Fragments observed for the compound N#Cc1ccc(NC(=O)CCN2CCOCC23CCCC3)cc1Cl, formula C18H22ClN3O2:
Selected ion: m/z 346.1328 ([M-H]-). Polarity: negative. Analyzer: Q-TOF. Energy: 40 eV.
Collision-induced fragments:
│ peak │ peak_mz │ Int. │
│ 1 │ 115.0288 │ 6 │
│ 2 │ 132.0307 │ 8 │
│ 3 │ 151.0060 │ 58 │
│ 4 │ 177.0225 │ 6 │
│ 5 │ 191.0028 │ 22 │
│ 6 │ 205.0199 │ 13 │
│ 7 │ 346.1328 │ 100 │
CCS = 195.1
